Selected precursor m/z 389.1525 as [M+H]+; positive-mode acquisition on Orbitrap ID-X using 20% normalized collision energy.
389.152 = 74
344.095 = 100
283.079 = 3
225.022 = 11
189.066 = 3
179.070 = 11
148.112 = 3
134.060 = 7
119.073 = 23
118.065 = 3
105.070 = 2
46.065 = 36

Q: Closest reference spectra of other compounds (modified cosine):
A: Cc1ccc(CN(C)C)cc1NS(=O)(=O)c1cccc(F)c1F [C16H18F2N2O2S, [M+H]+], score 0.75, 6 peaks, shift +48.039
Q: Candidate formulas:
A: C20H24N2O4S (-1.2 ppm), C15H27F2O7P (-2.6 ppm), C20H27ClF2OS (+3.4 ppm), C20H22ClFN4O (-3.6 ppm), C24H16N6 (+4.1 ppm); 64 CHNOPSFCl formulas within 5 ppm
Q: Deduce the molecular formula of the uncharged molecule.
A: C20H24N2O4S
Q: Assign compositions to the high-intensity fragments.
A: 344.095 C18H18NO4S+; 225.022 C10H9O4S+; 119.073 C8H9N+; 118.065 C8H8N+; 46.065 C2H8N+
Q: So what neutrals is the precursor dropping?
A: C2H7N (dimethylamine or ethylamine) to 344.095
Q: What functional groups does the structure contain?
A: carboxylic acid, tertiary amine, sulfonamide, benzene ring
Q: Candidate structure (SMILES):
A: CN(C)C(CNS(=O)(=O)c1cc(C(=O)O)cc2c1CCC2)c1ccccc1
